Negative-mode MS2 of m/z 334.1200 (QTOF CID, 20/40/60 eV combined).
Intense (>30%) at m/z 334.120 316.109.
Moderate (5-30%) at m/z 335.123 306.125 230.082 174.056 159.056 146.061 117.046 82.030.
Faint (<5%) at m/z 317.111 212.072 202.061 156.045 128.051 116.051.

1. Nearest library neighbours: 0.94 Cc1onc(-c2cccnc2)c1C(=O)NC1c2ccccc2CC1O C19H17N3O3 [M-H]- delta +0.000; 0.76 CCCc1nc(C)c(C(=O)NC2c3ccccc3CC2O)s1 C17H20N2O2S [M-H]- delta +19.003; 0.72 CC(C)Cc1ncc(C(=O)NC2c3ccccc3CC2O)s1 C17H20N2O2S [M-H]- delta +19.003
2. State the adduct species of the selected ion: [M-H]-
3. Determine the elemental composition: C19H17N3O3
4. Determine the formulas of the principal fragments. 316.109 C19H14N3O2-, 174.056 C10H8NO2-, 146.061 C9H8NO-
5. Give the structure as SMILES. Cc1onc(-c2ccccn2)c1C(=O)NC1c2ccccc2CC1O
